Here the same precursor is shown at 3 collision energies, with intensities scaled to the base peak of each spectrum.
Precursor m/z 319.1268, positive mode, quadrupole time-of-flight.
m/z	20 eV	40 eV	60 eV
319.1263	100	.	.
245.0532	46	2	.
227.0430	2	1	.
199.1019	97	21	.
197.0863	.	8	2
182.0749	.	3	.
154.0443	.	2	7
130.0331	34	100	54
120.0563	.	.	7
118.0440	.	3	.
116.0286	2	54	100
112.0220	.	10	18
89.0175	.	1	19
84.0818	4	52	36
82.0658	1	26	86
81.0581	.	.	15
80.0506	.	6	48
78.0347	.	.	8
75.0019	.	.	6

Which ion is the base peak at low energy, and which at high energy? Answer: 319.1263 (C12H23N4O2S2+) and 116.0286 (C3H6N3S+), respectively.
adduct: [M+H]+
fragments: 245.0532 C8H13N4OS2+; 199.1019 C8H15N4S+; 130.0331 C5H8NOS+; 116.0286 C3H6N3S+; 112.0220 C5H6NS+; 84.0818 C5H10N+; 82.0658 C5H8N+; 81.0581 C5H7N+
formula: C12H22N4O2S2
smiles: Cc1nsc(NC2CCN(S(=O)(=O)C(C)(C)C)CC2)n1
